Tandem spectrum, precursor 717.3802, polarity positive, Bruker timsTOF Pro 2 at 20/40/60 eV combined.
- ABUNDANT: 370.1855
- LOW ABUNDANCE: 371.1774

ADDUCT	[2M+Na]+
FORMULA	C17H25N5O3
